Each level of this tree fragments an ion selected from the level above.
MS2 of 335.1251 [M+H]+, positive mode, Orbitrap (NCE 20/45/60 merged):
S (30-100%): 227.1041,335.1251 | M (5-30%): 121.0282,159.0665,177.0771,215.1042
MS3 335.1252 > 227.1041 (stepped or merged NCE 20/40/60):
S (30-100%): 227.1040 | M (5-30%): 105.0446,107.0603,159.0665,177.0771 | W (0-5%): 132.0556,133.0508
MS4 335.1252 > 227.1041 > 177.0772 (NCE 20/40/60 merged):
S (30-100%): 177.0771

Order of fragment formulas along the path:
C17H15N6O2+ -(C6H4O2)-> C11H11N6+
1. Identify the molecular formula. C17H14N6O2
2. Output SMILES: Cn1nccc1-c1ccnc2nc(C3COc4ccccc4O3)nn12
